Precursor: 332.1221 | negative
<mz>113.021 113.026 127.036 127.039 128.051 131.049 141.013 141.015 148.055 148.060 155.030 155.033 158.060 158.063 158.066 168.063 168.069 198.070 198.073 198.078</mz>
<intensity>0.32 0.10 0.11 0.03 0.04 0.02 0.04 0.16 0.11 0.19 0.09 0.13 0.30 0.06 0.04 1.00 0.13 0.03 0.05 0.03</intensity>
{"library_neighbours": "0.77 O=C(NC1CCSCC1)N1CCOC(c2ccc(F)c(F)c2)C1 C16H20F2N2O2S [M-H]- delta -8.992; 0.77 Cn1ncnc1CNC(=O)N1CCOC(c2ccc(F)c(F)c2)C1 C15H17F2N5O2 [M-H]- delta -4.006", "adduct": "[M-H]-", "candidate_formulas": "C17H17F2N3O2 (+1.5 ppm), C15H22F2NO3P (-3.5 ppm), C11H19F4N3O4 (-5.4 ppm); 53 CHNOPSFCl formulas within 10 ppm", "formula": "C17H17F2N3O2", "fragments": "168.063 C9H8F2N-, 158.060 C10H8NO-, 113.021 C6H3F2-", "smiles": "O=C(NCc1cccnc1)N1CCOC(c2ccc(F)c(F)c2)C1", "instrument": "Bruker timsTOF Pro 2", "collision_energy": "40 eV", "ccs": "178.9"}
